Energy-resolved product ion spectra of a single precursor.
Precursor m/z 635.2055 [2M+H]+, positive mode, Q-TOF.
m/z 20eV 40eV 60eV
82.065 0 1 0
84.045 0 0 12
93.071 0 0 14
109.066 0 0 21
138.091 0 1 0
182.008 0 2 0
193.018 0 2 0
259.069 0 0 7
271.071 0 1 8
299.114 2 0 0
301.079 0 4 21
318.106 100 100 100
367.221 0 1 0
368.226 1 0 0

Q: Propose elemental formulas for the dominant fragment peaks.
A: 318.106 C13H15F3N3O3+, 84.045 C4H6NO+
Q: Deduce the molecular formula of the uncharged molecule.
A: C13H14F3N3O3
Q: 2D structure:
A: O=C1CCC2CN(C(=O)c3coc(C(F)(F)F)n3)CCC2N1
